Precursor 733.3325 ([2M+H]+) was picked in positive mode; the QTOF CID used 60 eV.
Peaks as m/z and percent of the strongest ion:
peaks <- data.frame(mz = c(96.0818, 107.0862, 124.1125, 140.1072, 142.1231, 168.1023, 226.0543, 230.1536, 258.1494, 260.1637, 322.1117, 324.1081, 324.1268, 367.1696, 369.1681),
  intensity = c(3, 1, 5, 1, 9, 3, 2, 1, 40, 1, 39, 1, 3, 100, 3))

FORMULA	C18H26N2O4S
GROUPS	amide; sulfonamide; benzene ring; pyrrolidine
SMILES	S(=O)(=O)(NCC)c1ccc(CC(=O)N2CCC3(CCCOC3)C2)cc1
